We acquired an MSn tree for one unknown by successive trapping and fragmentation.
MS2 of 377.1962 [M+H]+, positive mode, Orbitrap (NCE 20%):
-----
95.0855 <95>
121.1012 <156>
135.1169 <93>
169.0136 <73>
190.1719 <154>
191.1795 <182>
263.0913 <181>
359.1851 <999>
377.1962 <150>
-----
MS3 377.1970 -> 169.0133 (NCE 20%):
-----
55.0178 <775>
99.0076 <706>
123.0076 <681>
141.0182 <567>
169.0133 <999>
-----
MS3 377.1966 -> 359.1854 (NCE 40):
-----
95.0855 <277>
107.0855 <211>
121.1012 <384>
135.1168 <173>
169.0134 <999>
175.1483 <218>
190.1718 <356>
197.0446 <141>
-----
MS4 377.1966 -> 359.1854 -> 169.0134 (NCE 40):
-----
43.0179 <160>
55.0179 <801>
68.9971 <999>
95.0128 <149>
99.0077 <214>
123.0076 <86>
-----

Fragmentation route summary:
C21H29O6+ -(C14H24O)-> C7H5O5+
C21H29O6+ -(H2O)-> C21H27O5+ -(C14H22)-> C7H5O5+
formula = C21H28O6
smiles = CC12CCC3C(C)(C)C(O)CCC3(C)C1Cc1c(oc(C(=O)O)cc1=O)O2
